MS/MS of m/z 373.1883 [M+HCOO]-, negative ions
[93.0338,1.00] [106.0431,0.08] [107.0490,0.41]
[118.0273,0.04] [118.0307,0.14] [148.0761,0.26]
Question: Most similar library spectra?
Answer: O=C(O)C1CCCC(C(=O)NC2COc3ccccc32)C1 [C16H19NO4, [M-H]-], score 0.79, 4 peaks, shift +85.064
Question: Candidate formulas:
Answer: C18H24N4O2 (+0.5 ppm), C11H24N10S (-1.6 ppm), C11H21FN10O (+5.2 ppm), C11H29FN6S2 (+6.6 ppm); 30 CHNOPSFCl formulas within 10 ppm
Question: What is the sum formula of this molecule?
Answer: C18H24N4O2
Question: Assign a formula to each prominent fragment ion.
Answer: 148.0761 C9H10NO-; 118.0307 C7H4NO-; 107.0490 C7H7O-; 93.0338 C6H5O-
Question: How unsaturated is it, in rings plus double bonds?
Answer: 9
Question: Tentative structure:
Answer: Cc1nn(C)c(C)c1CCNC(=O)NC1c2ccccc2OC1C
Question: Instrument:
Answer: Bruker timsTOF Pro 2
Question: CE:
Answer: 60 eV
Question: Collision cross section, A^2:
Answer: 200.7
